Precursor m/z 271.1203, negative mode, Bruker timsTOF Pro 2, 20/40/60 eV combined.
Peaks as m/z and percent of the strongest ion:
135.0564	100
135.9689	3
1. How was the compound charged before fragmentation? [M-H]-
2. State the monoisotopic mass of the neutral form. 272.1273
3. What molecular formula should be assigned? C14H16N4O2
4. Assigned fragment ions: 135.0564 C7H7N2O-
5. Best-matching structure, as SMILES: Cc1cnccc1C(=O)NC1(c2ncc[nH]2)CCOC1
